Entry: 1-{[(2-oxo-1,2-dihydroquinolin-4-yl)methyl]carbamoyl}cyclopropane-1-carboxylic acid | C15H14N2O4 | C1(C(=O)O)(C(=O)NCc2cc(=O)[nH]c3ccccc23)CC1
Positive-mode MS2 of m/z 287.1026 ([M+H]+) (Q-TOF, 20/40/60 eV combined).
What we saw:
287.1030 100 C15H15N2O4+
130.0655 97 C9H8N+
175.0872 43 C10H11N2O+
243.1130 26 C14H15N2O2+
269.0925 24 C15H13N2O3+
158.0605 21 C10H8NO+
201.0665 20 C11H9N2O2+
166.0664 15
113.0236 12 C5H5O3+
95.0129 12 C5H3O2+
128.0497 11 C9H6N+
146.0604 9 C9H8NO+
103.0542 8
198.0916 7
173.0722 6 C10H9N2O+
140.0499 4 C10H6N+
